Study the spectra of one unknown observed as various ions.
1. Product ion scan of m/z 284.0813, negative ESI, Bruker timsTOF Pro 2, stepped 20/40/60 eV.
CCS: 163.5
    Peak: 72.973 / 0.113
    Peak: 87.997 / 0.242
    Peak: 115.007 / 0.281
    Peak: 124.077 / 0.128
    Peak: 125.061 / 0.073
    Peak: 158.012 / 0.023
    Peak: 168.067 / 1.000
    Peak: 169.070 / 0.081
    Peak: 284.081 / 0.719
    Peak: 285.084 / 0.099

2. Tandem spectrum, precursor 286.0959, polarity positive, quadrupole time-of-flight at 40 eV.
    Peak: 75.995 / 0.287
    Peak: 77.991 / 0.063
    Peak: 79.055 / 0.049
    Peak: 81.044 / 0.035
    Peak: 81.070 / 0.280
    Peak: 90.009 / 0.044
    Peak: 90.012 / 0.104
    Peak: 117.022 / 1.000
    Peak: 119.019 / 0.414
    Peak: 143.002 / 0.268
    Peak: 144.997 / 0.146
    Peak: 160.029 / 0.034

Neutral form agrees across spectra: 285.0886 from 284.0813 as [M-H]-; 285.0886 from 286.0959 as [M+H]+.
What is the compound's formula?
C12H16ClN3O3
What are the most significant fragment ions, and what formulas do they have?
from the [M+H]+ precursor, 143.002 C5H4ClN2O+; 117.022 C4H6ClN2+; 81.070 C6H9+; 81.044 C4H5N2+; 79.055 C6H7+
Best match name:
4-(4-chloro-1-methyl-1H-pyrazole-5-amido)cyclohexane-1-carboxylic acid
Structure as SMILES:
Cn1ncc(Cl)c1C(=O)NC1CCC(C(=O)O)CC1
